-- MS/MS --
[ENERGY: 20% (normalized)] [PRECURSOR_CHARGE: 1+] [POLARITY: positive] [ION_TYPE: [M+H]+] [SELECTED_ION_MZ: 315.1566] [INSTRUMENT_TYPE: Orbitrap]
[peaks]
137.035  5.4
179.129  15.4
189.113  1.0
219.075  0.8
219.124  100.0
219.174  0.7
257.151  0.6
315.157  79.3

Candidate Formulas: C12H27O7P (-0.4 ppm), C15H18N6O2 (+0.6 ppm), C14H28ClFO2S (+3.4 ppm), C20H23FS (-3.6 ppm); 20 CHNOPSFCl formulas within 5 ppm
Formula: C15H18N6O2
Precursor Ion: C15H19N6O2+
Groups: amide, pyrrolidine, pyrimidine
Smiles: c1ccnc(OCC(=O)NCc2nccc(N3CCCC3)n2)n1
